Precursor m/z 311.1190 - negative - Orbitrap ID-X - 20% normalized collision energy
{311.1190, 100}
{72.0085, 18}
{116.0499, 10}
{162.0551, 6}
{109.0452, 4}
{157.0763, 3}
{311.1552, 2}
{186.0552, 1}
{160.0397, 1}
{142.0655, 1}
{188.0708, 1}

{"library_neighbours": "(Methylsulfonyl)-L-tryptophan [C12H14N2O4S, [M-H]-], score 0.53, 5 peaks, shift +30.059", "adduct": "[M-H]-", "formula": "C18H17FN2O2", "name": "N-(2-fluorobenzyl)tryptophan", "smiles": "O=C(O)C(Cc1c[nH]c2ccccc12)NCc1ccccc1F"}
